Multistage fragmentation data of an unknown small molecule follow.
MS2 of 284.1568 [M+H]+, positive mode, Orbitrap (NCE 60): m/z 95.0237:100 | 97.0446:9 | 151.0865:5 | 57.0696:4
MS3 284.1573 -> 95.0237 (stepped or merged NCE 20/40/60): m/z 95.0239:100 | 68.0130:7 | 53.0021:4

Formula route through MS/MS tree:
C14H20F2N3O+ -(C10H17F2N)-> C4H3N2O+
Empirical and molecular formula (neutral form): C14H19F2N3O. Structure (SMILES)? O=C(c1cnn(CC(C)C)c1)N1CC2(C1)CC(F)(F)C2.
